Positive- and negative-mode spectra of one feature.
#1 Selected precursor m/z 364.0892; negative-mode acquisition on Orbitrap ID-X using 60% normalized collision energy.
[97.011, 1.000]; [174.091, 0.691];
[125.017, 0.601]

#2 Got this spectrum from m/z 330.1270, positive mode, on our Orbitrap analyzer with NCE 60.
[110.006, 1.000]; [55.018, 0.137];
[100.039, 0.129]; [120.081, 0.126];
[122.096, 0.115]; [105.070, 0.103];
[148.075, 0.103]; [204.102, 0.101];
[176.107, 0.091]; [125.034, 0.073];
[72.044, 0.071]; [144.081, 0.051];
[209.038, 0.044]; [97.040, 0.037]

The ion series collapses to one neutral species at 329.1198 from 364.0892 as [M+Cl]-, 329.1197 from 330.1270 as [M+H]+.
Question: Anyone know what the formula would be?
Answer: C17H19N3O2S
Question: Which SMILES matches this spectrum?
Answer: Cc1ccc(NC(=O)CCC(=O)NN=Cc2cccs2)cc1C
